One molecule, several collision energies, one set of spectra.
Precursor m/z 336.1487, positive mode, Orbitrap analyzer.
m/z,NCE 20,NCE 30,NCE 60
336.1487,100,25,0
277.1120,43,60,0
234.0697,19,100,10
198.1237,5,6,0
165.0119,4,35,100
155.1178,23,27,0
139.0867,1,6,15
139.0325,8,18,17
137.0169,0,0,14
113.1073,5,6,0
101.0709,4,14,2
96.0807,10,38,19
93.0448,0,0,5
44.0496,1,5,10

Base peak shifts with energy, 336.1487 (C15H22N5O2S+) first, then 165.0119 (C7H5N2OS+) at the top of the ramp.
- Which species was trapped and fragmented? [M+H]+
- Elemental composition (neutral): C15H21N5O2S
- Output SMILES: CNC(=O)CN1CCC(NC(=O)c2sc3nccn3c2C)CC1
